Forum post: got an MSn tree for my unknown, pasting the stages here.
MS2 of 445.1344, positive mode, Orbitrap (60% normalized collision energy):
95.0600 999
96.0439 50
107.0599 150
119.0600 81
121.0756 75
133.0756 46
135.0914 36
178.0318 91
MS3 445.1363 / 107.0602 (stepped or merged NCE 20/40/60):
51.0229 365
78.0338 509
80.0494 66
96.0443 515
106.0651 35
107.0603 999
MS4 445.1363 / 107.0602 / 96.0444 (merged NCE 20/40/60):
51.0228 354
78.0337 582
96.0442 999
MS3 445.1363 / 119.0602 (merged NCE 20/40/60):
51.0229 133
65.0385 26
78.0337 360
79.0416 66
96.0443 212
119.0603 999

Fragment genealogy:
C21H25N4O3S2+, minus C15H18N2O3S2 gives C6H7N2+
C21H25N4O3S2+, minus C14H18N2O3S2 gives C7H7N2+
Adduct: [M+H]+
Formula: C21H24N4O3S2
Smiles: O=S(=O)(c1ccc(-c2cnc(C3CCCC3)o2)s1)N1CCN(c2ccccn2)CC1
Name: 1-{[5-(2-CYCLOPENTYL-1,3-OXAZOL-5-YL)THIOPHEN-2-YL]SULFONYL}-4-(PYRIDIN-2-YL)PIPERAZINE
